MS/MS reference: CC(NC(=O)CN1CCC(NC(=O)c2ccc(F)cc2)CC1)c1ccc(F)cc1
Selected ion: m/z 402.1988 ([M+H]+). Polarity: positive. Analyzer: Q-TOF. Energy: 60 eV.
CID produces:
strong (>30%): 123.0245 103.0546 123.0610
medium (5-30%): 192.0825 95.0296 77.0389
weak (<5%): 96.0814
